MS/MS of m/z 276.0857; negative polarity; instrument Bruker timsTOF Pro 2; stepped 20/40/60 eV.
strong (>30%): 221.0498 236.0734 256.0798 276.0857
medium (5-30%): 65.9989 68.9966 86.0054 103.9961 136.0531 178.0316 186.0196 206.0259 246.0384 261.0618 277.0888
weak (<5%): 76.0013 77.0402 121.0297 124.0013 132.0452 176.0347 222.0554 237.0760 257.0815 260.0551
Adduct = [M-H]-
Formula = C12H14F3NO3
Smiles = COc1cc(C(=O)NCC(F)(F)F)cc(OC)c1C
